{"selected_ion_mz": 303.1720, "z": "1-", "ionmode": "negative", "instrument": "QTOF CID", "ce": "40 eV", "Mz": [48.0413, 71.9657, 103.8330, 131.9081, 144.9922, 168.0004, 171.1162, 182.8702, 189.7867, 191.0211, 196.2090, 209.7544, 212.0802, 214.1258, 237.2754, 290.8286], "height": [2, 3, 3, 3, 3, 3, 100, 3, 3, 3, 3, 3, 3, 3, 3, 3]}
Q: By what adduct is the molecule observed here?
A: [M-H]-
Q: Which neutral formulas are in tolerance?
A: C17H24N2O3 (+1.9 ppm), C12H24F4N2O2 (+6.2 ppm), C17H27ClF2 (+7.7 ppm), C14H28N2O3S (-9.2 ppm), C12H22F2N6O (-10.0 ppm); 16 CHNOPSFCl formulas within 10 ppm
Q: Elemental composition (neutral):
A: C17H24N2O3
Q: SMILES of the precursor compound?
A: N1(C(=O)Cc2ccc(C)cc2)CCN(C(CC)C(=O)O)CC1
